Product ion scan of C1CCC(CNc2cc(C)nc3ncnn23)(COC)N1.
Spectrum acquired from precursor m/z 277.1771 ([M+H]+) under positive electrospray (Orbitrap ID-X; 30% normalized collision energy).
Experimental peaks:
44.0494 / 10% "C2H6N+"
96.0806 / 100% "C6H10N+"
98.0963 / 11% "C6H12N+"
128.1068 / 30% "C7H14NO+"
150.0773 / 39% "C6H8N5+"
162.0774 / 2% "C7H8N5+"
193.1334 / 3%
245.1510 / 4% "C12H17N6+"
277.1772 / 15% "C13H21N6O+"
